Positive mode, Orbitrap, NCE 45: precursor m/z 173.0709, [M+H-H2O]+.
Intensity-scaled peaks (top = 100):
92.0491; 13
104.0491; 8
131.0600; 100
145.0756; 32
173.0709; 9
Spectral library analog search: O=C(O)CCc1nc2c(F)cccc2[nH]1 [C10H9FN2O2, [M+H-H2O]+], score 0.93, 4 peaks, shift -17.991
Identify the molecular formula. C10H10N2O2
What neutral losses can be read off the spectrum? CO (carbon monoxide) to 145.0756
Canonical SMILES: O=C(O)CCc1nc2ccccc2[nH]1
Compound: Procodazole
